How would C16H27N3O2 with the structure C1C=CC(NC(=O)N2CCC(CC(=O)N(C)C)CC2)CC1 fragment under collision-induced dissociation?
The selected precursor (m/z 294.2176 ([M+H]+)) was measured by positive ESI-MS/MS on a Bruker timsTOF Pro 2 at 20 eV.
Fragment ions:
peakList = {126.0919: (0.06, "C7H12NO+"), 154.1221: (0.02, "C9H16NO+"), 171.1499: (0.05, "C9H19N2O+"), 197.1292: (1.00, "C10H17N2O2+"), 214.1558: (0.27, "C10H20N3O2+"), 294.2167: (0.02, "C16H28N3O2+")}
